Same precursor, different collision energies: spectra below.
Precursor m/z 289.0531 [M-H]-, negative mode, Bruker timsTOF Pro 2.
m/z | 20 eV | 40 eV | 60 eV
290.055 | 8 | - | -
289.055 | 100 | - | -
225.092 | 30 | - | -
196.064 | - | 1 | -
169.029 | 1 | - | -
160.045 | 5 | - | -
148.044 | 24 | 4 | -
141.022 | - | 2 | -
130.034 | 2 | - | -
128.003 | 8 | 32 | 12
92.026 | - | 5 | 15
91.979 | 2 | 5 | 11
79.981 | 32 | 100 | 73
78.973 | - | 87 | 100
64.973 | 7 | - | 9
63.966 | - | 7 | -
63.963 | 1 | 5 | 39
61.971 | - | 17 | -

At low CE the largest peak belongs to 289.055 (C10H14ClN4O2S-); by high CE, 78.973 (HNO2S-) is largest.
Assign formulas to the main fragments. 148.044 C5H10NO2S-, 128.003 C4H3ClN3-, 92.026 C4H2N3-, 91.979 CH2NO2S-, 79.981 H2NO2S-, 78.973 HNO2S-, 63.963 O2S-, 61.971 NOS-
What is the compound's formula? C10H15ClN4O2S
Tentative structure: CC1CN(c2ncncc2Cl)CC1CS(N)(=O)=O
